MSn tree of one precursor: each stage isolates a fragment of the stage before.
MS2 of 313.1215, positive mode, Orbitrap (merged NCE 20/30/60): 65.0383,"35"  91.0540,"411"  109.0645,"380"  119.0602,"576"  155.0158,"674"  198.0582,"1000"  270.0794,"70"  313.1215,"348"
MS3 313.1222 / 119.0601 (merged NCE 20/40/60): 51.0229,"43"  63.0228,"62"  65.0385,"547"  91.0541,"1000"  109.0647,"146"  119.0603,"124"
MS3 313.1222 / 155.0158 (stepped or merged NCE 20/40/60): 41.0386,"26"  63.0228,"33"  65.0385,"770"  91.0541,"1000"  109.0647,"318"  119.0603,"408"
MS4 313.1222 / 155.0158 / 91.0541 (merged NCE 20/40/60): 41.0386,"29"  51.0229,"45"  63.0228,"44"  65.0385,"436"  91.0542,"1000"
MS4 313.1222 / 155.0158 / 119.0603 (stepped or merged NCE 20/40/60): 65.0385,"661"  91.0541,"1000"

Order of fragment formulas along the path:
C14H21N2O4S+, minus C7H14O4S gives C7H7N2+
C14H21N2O4S+, minus C7H14N2O2 gives C7H7O2S+, minus O2S gives C7H7+
Ion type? [M+H]+
Empirical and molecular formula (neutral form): C14H20N2O4S
Structure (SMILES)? Cc1ccc(S(=O)(=O)N(C)CC(=O)N2CCOCC2)cc1
